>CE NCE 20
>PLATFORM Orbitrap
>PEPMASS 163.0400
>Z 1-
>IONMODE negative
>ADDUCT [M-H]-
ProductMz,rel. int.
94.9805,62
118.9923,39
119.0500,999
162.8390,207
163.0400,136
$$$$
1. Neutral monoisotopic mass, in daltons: 164.0473
2. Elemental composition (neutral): C9H8O3
